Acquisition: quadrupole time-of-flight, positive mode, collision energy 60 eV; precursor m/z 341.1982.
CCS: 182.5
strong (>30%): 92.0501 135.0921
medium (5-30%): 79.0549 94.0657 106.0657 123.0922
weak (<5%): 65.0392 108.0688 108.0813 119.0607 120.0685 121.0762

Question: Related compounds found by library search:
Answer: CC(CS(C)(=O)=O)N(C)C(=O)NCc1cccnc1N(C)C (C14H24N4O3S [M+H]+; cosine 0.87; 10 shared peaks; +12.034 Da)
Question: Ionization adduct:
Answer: [M+H]+
Question: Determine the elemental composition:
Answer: C19H24N4O2
Question: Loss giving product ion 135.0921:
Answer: C11H14N2O2
Question: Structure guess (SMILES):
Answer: CCC(=O)NC(C(=O)NCc1cccnc1N(C)C)c1ccccc1
Question: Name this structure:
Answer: N-[({[2-(dimethylamino)pyridin-3-yl]methyl}carbamoyl)(phenyl)methyl]propanamide
